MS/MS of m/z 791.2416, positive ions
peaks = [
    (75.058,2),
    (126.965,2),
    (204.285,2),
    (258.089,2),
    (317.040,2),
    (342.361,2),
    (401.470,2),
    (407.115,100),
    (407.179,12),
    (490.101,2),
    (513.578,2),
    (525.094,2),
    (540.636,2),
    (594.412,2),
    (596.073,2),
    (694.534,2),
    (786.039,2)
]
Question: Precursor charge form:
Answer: [2M+Na]+
Question: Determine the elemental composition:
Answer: C19H20N4O3S
Question: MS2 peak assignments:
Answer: 407.115 C19H20N4NaO3S+
Question: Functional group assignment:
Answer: amide, aniline nitrogen, sulfonamide, benzene ring, pyridine, piperidine, imidazole
Question: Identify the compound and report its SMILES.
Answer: O=C(c1cn2ccccc2n1)N1CCCC(S(=O)(=O)Nc2ccccc2)C1
Question: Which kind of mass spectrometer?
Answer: Bruker timsTOF Pro 2
Question: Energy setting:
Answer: 40 eV
Question: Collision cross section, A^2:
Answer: 265.2
